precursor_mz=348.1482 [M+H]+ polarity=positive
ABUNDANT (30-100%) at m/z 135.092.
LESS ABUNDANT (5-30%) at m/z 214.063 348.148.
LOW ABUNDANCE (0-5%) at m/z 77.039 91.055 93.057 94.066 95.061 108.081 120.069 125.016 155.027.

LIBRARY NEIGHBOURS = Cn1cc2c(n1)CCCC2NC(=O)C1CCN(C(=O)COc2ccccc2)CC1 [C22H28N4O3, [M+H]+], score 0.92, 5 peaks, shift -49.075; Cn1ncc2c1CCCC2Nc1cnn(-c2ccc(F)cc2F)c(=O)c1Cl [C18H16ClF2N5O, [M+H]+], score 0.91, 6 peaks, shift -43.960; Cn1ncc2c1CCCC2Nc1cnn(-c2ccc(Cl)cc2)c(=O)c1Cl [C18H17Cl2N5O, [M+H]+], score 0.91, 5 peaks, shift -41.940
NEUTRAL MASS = 347.1401
FORMULA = C18H22ClN3O2
FRAGMENTS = 214.063 C10H13ClNO2+, 155.027 C8H8ClO+, 135.092 C8H11N2+, 94.066 C6H8N+
DIAGNOSTIC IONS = 125.016 = chlorobenzyl
GROUPS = amide; methoxy; benzene ring; pyrazole; aryl chloride
SMILES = COc1cccc(Cl)c1CC(=O)N(C)C1CCCc2c1cnn2C
INSTRUMENT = Bruker timsTOF Pro 2
COLLISION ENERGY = 20/40/60 eV combined
CCS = 261.6
